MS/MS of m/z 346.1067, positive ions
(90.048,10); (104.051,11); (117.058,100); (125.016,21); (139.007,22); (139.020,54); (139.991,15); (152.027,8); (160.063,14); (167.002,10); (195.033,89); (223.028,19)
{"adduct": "[M+H]+", "candidate_formulas": "C13H19N3O6S (-0.1 ppm), C16H16ClN5O2 (+0.5 ppm), C11H21F2N3O3S2 (+0.5 ppm), C15H21Cl2N3O2 (-4.8 ppm), C17H11N7O2 (+5.8 ppm); 77 CHNOPSFCl formulas within 10 ppm", "formula": "C16H16ClN5O2", "diagnostic_ions": "125.016 = chlorobenzyl", "groups": "amide, urea, benzene ring, pyrazole, aryl chloride", "smiles": "O=C1NCCN1c1ccc(Cl)c(C(=O)N2CCCc3n[nH]cc32)c1", "instrument": "Bruker timsTOF Pro 2", "collision_energy": "60 eV", "ccs": "183.9"}
